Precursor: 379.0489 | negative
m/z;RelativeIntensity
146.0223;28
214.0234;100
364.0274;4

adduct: [M-H]-
candidate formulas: C11H9FN10O3S (-0.5 ppm), C16H11F3N4O2S (+1.8 ppm), C14H19F2N2O2PS2 (-8.4 ppm), C21H11F3N2S (-8.8 ppm); 191 CHNOPSFCl formulas within 10 ppm
formula: C16H11F3N4O2S
precursor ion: C16H10F3N4O2S-
neutral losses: CH3 (a methyl radical) to 364.0274
smiles: COc1ccc(-c2nsc(NC(=O)c3cccnc3C(F)(F)F)n2)cc1
instrument: Bruker timsTOF Pro 2
collision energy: 40 eV
ccs: 186.4
